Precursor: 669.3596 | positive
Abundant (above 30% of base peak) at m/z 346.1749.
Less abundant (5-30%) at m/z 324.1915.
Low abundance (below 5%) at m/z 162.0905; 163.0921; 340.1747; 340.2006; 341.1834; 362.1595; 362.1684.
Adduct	[2M+Na]+
Formula	C16H25N3O4
Smiles	CC(C)c1noc(CCC(=O)N2CCCCC2CCC(=O)O)n1
Name	3-(1-{3-[3-(propan-2-yl)-1,2,4-oxadiazol-5-yl]propanoyl}piperidin-2-yl)propanoic acid
Instrument	Bruker timsTOF Pro 2
Collision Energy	40 eV
Ccs	246.2
